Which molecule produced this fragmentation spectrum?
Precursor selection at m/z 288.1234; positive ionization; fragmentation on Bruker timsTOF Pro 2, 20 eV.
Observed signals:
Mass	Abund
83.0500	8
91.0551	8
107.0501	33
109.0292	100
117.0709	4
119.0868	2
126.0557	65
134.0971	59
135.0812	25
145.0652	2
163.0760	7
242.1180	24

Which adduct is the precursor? [M+H]+
Provide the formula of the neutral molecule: C16H17NO4
What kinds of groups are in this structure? carboxylic acid, amide, benzene ring, furan
Q: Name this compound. 2-[(5-methylfuran-3-yl)formamido]-2-phenylbutanoic acid
Putative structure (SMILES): CCC(NC(=O)c1coc(C)c1)(C(=O)O)c1ccccc1
